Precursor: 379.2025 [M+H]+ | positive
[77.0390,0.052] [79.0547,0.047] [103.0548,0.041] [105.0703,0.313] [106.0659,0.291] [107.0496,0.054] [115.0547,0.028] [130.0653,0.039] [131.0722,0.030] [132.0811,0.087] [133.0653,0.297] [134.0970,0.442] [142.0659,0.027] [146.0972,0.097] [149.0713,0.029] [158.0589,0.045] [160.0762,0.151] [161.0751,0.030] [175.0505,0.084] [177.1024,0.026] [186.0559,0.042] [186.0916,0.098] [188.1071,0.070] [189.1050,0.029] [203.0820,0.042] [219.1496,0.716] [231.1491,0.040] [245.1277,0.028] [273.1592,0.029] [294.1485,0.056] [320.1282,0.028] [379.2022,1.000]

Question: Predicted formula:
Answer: C23H26N2O3
Question: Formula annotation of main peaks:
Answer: 219.1496 C13H19N2O+, 186.0916 C12H12NO+, 160.0762 C10H10NO+, 146.0972 C10H12N+, 134.0970 C9H12N+, 133.0653 C9H9O+, 106.0659 C7H8N+, 105.0703 C8H9+
Question: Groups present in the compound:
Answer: amide; benzene ring
Question: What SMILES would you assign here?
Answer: CC(C)NC(=O)c1cccc2c1CCCN2C(=O)C1COc2ccccc2C1
Question: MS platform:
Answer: Bruker timsTOF Pro 2
Question: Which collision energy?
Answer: stepped 20/40/60 eV
Question: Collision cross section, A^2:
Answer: 197.5
